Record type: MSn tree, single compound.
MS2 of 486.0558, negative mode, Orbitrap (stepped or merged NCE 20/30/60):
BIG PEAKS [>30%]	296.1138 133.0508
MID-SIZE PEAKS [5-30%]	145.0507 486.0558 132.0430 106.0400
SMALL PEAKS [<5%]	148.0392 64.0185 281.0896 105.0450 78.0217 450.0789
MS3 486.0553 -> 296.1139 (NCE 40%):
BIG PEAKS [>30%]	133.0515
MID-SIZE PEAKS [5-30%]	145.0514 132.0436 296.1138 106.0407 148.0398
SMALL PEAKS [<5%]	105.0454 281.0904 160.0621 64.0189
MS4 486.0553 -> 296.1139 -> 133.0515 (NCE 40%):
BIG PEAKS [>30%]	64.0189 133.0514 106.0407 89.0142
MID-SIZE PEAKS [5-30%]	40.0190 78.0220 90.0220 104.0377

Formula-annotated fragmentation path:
C22H18Cl2N5O2S- -(C7H4Cl2S)-> C15H14N5O2- -(C9H9NO2)-> C6H5N4-
{"adduct": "[M-H]-", "formula": "C22H19Cl2N5O2S", "smiles": "c1(Cl)ccc(CSc2ccc3nnc(CCNC(=O)c4ccc(OC)cc4)n3n2)c(Cl)c1"}
